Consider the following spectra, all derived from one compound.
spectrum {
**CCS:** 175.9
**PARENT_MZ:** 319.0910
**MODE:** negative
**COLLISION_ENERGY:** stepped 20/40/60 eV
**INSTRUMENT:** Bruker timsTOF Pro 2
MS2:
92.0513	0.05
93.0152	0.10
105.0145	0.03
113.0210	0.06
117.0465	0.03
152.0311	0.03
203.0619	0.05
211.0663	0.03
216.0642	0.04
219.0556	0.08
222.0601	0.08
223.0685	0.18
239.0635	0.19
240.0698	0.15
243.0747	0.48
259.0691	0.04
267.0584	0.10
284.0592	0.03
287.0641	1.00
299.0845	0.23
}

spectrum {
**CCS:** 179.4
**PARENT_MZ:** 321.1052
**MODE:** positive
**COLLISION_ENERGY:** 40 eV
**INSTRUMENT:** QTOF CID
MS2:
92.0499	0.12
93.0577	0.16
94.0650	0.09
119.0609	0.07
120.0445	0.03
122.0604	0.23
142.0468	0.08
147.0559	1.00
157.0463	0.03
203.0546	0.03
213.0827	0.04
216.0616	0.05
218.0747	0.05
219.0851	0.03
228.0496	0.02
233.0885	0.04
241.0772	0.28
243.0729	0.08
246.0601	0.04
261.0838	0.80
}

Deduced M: 320.0983 from 319.0910 as [M-H]-; 320.0979 from 321.1052 as [M+H]+.
Anyone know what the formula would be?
C16H14F2N2O3
Assign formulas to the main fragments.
from the [M-H]- precursor, 299.0845 C16H12FN2O3-, 287.0641 C15H9F2N2O2-, 243.0747 C14H9F2N2-, 222.0601 C14H7FN2-, 219.0556 C14H7N2O-
Enter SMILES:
O=C(OC)C(NC(=O)c1cncc(C)c1)c1ccc(F)cc1F
